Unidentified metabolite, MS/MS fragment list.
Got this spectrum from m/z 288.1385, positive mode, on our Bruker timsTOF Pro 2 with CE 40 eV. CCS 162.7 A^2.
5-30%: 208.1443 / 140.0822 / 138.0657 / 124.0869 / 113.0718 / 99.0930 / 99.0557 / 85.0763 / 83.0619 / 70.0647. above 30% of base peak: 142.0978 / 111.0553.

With [M+H]+ as the ion type, we get M = 288.1385 - 1.0073 = 287.1312.
Accurate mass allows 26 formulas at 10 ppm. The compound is C12H21N3O3S (+3.0 ppm, 4 rings plus double bonds).
Candidate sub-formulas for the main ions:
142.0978 C6H12N3O+, loss of C6H10O2S
140.0822 C6H10N3O+, loss of C6H12O2S
113.0718 C5H9N2O+, loss of C7H13NO2S
111.0553 C5H7N2O+, loss of C7H15NO2S
99.0930 C5H11N2+, loss of C7H11NO3S
99.0557 C4H7N2O+, loss of C8H15NO2S
83.0619 C4H7N2+, loss of C8H15NO3S
Explained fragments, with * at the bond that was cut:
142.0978 *N1CCN2C(=O)NCC2C1
140.0822 *N1CCN2C(=O)NCC2C1
Answer: C12H21N3O3S, CC1CC(CS(=O)(=O)N2CCN3C(=O)NCC3C2)C1
